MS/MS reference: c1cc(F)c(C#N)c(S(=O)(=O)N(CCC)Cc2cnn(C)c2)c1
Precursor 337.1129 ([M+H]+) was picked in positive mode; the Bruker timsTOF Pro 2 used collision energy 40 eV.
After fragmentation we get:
- +++ (over 30%): 95.061, 148.031, 183.987 [C7H3FNO2S+]
- ++ (5 to 30%): 120.025 [C7H3FN+], 124.087 [C6H10N3+], 201.997 [C10H4NO2S+], 213.013 [C8H6FN2O2S+]
- + (up to 5%): 138.036, 139.997 [C6H3FNS+]
Collision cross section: 170.5
